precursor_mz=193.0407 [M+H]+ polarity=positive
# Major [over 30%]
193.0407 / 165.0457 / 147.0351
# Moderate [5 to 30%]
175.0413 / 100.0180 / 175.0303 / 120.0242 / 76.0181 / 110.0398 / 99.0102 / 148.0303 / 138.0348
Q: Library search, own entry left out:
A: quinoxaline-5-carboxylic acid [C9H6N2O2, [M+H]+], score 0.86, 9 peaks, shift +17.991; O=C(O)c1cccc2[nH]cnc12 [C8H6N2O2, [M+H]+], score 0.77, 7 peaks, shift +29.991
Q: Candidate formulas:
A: C9H5FN2O2 (-0.4 ppm), C10H9O2P (-3.1 ppm), C11H9ClO (-4.0 ppm), C4H6ClFN6 (+4.0 ppm)
Q: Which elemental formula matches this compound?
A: C9H5FN2O2
Q: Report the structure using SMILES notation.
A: O=C(O)c1cc(F)cc2nccnc12
Q: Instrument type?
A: Orbitrap ID-X, MSn scans merged into one pseudo-MS2
Q: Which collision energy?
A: NCE 20/40/45/60 merged
